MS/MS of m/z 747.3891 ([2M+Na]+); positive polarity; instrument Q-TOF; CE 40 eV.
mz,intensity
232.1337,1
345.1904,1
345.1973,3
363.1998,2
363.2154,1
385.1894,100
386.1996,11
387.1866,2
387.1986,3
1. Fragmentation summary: 385.1894 C23H26N2NaO2+
2. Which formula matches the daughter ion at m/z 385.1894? C23H26N2NaO2+
3. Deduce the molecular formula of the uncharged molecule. C23H26N2O2
4. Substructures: amide, alcohol, benzene ring, indole, piperidine
5. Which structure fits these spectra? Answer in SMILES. Cc1cccc(CC2(O)CCN(C(=O)c3cc4ccc(C)cc4[nH]3)CC2)c1
6. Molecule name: 1-(6-methyl-1H-indole-2-carbonyl)-4-[(3-methylphenyl)methyl]piperidin-4-ol
